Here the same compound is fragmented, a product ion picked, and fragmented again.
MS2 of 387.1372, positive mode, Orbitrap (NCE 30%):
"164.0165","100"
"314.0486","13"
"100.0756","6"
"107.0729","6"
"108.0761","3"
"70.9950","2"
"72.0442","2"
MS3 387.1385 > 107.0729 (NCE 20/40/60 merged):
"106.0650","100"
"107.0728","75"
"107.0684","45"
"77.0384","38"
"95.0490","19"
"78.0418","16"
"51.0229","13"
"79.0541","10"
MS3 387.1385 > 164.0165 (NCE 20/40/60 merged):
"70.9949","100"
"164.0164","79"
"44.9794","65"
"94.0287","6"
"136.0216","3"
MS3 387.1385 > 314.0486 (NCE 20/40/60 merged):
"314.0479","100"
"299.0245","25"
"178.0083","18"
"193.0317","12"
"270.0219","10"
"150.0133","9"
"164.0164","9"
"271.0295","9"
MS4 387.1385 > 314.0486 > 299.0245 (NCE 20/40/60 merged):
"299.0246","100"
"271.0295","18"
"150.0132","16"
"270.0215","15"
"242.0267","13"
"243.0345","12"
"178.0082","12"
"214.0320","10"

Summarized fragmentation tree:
C20H23N2O4S+ -(C12H17NO3)-> C8H6NOS+
C20H23N2O4S+ -(C4H11N)-> C16H12NO4S+ -(CH3)-> C15H9NO4S+
ADDUCT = [M+H]+
FORMULA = C20H22N2O4S
SMILES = CCN(CC)C(=O)c1ccc(OCc2csc(-c3ccco3)n2)c(OC)c1
